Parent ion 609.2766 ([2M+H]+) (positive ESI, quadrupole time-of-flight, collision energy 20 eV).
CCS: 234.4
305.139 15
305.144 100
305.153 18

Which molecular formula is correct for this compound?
C15H17FN4O2
Parent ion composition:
C30H35F2N8O4+
Number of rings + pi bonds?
9
